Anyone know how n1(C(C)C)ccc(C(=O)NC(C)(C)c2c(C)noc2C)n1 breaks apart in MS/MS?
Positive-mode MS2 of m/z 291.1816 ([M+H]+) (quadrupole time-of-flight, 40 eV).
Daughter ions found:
strong (>30%): 137.0713 [C7H9N2O+] 95.0243 [C4H3N2O+] 96.0815 [C6H10N+]
medium (5-30%): 138.0918 [C8H12NO+]
weak (<5%): 80.0500 [C5H6N+] 81.0577 94.0655 [C6H8N+] 154.0982 [C7H12N3O+] 79.0548 95.0732 [C6H9N+]
Collision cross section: 172.5
